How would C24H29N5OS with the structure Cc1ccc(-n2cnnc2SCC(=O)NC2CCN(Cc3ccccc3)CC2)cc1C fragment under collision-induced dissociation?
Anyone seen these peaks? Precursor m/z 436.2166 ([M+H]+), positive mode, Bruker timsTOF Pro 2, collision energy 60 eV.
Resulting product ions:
65.0388|20 (C5H5+)
82.0649|36 (C5H8N+)
91.0545|999 (C7H7+)
111.0919|31 (C6H11N2+)
156.0808|41 (C11H10N+)
159.0928|60 (C10H11N2+)
160.0993|58 (C10H12N2+)
164.0532|186
174.1027|69 (C10H12N3+)
174.1278|71 (C12H16N+)
191.0643|50
203.0517|25
218.0752|169 (C11H12N3S+)
246.0696|85 (C12H12N3OS+)
